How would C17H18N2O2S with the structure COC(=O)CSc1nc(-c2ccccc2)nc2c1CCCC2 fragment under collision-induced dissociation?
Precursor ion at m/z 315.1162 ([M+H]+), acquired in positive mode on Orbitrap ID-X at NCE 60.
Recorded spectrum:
S, 30-100%: 79.054 [C6H7+], 104.049, 138.037, 209.107 [C14H13N2+], 223.123, 227.064 [C13H11N2S+], 241.079 [C14H13N2S+], 255.095 [C15H15N2S+].
